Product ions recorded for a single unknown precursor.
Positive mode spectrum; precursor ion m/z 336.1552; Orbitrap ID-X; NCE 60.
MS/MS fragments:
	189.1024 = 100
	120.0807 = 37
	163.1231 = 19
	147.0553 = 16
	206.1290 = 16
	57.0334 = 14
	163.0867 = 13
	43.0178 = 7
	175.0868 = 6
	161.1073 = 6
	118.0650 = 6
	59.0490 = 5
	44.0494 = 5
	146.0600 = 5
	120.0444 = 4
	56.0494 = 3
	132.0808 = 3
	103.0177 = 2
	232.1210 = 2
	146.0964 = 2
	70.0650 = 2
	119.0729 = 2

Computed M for [M+H]+: 336.1552 - 1.0073 = 335.1479
Taking C16H21N3O5 from the 21 candidates at 5 ppm (-0.6 ppm error, RDBE 8).
How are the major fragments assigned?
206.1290 C11H16N3O+, loss of C5H6O4
189.1024 C11H13N2O+, loss of C5H9NO4
175.0868 C10H11N2O+, loss of C6H11NO4
163.1231 C10H15N2+, loss of C6H7NO5
163.0867 C9H11N2O+, loss of C7H11NO4
147.0553 C8H7N2O+, loss of C8H15NO4
120.0807 C8H10N+, loss of C8H12N2O5
57.0334 C3H5O+, loss of C13H17N3O4
43.0178 C2H3O+, loss of C14H19N3O4
For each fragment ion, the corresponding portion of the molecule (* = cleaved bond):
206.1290 *N1CCN(c2ccc(C(N)=O)cc2)CC1
163.1231 *c1ccc(N2CCN(*)CC2)cc1
57.0334 *C(*)(C)OC
Structure: COC(C)(C(=O)O)C(=O)N1CCN(c2ccc(C(N)=O)cc2)CC1 (C16H21N3O5).
